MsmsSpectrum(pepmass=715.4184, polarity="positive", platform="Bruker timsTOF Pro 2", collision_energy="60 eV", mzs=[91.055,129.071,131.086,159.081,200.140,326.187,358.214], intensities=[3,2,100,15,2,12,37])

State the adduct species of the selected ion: [2M+H]+
Mass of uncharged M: 357.2052
Formula: C20H27N3O3
Precursor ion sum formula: C40H55N6O6+
Assign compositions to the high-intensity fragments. 358.214 C20H28N3O3+; 326.187 C19H24N3O2+; 159.081 C11H11O+; 131.086 C10H11+
Present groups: amide; methoxy; urea; benzene ring; piperidine
Can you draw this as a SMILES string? COCCN1C(=O)NC2CN(C(=O)C3(c4ccccc4C)CC3)CCC21
